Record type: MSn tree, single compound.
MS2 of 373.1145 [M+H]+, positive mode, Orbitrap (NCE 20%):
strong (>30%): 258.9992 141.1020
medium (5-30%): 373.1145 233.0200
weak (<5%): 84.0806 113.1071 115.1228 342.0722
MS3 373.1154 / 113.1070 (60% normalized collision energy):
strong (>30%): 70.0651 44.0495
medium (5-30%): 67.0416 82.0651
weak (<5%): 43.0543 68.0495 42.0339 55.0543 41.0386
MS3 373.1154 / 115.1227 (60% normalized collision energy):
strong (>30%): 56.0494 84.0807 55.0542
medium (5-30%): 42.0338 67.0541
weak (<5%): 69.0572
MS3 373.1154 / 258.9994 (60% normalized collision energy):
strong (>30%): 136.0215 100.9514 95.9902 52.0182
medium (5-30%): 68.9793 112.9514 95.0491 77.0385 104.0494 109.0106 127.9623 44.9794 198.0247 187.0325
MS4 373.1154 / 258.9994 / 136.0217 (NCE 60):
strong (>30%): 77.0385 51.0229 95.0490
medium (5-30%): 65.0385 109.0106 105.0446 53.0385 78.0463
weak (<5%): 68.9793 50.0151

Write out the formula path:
C18H21N4OS2+, minus C12H8N2OS2 gives C6H13N2+
C18H21N4OS2+, minus C12H6N2OS2 gives C6H15N2+
C18H21N4OS2+, minus C6H14N2 gives C12H7N2OS2+
formula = C18H20N4OS2
smiles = c1ccc(Nc2nc3sc(C(=O)N4CCCC(NC)C4)cc3s2)cc1
